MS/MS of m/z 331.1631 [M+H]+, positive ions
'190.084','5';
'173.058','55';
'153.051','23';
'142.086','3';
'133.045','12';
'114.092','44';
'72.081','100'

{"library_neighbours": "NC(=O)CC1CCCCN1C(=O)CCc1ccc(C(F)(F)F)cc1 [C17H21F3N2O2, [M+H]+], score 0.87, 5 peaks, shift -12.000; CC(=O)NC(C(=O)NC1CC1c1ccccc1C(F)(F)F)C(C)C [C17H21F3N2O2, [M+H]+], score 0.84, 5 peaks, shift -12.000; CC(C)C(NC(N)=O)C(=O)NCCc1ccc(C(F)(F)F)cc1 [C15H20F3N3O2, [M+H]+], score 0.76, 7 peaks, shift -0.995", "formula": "C16H21F3N2O2", "diagnostic_ions": "72.081 = valine immonium", "smiles": "CC(=O)NC(C(=O)NCCc1ccc(C(F)(F)F)cc1)C(C)C", "instrument": "Bruker timsTOF Pro 2", "collision_energy": "40 eV", "ccs": "171.0"}
